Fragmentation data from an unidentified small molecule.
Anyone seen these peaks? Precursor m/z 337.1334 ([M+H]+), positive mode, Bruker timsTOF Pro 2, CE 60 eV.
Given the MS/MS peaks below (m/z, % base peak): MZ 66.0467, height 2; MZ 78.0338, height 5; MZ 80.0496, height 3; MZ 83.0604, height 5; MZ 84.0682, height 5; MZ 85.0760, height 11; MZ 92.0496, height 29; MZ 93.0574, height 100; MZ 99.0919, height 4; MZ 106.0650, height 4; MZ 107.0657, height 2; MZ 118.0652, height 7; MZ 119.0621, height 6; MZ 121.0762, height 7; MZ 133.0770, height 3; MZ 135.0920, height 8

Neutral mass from [M+H]+: 337.1334 - 1.0073 = 336.1261 Da.
Elemental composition C15H20N4O3S (+1.5 ppm, RDBE 8), picked from 66 formulas within 10 ppm.
Candidate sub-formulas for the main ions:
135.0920 C8H11N2+, loss of C7H10N2O3S
121.0762 C7H9N2+, loss of C8H12N2O3S
119.0621 C4H11N2S+, loss of C11H10N2O3
118.0652 C8H8N+, loss of C7H13N3O3S
93.0574 C6H7N+, loss of C9H14N3O3S
92.0496 C6H6N+, loss of C9H15N3O3S
85.0760 C4H9N2+, loss of C11H12N2O3S
Observed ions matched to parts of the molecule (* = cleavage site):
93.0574 *Cc1ccccn1
92.0496 *Cc1ccccn1
85.0760 *N1CCN(*)CC1
Final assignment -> 1-[(5-methyl-1,2-oxazol-3-yl)methanesulfonyl]-4-[(pyridin-2-yl)methyl]piperazine, C15H20N4O3S, Cc1cc(CS(=O)(=O)N2CCN(Cc3ccccn3)CC2)no1
